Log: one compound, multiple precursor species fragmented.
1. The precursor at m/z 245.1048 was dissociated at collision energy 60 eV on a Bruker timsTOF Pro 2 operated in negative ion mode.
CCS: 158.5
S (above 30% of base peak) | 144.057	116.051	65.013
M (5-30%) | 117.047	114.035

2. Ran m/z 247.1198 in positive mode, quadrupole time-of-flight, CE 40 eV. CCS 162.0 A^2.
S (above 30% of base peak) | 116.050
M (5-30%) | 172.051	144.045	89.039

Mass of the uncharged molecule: 246.1121 from 245.1048 as [M-H]-; 246.1125 from 247.1198 as [M+H]+.
FORMULA	C12H14N4O2
FRAGMENTS	from the [M+H]+ precursor, 172.051 C9H6N3O+
SMILES	O=C(NCCCO)c1cc(-c2ccncc2)[nH]n1
